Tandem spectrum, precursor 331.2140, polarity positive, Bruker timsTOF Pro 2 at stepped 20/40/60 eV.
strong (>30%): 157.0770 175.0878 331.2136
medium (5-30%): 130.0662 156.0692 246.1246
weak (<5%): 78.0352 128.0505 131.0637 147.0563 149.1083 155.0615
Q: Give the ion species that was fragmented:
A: [M+H]+
Q: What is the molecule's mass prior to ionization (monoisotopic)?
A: 330.2056
Q: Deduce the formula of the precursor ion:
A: C18H27N4O2+
Q: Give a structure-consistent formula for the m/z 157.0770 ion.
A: C10H9N2+
Q: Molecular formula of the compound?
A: C18H26N4O2
Q: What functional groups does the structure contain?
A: amide, aniline nitrogen, pyridine, piperidine, pyrrolidine
Q: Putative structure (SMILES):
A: O=C(NCCC(=O)N1CCCCC1)c1cccnc1N1CCCC1
